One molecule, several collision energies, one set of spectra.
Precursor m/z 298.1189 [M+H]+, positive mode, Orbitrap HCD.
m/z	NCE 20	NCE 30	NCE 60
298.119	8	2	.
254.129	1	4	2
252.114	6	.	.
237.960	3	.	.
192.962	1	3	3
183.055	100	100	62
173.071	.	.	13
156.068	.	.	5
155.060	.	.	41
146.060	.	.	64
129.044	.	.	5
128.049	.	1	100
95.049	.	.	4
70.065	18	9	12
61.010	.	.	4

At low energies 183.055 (C11H7N2O+) dominates the spectrum; 128.049 (C9H6N+) does so at high energies.
Fragment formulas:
183.055 C11H7N2O+; 155.060 C10H7N2+; 146.060 C9H8NO+; 128.049 C9H6N+; 70.065 C4H8N+
Predicted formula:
C16H15N3O3
Structural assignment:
O=C(O)C1CCCN1C(=O)c1ccc(-c2cncnc2)cc1
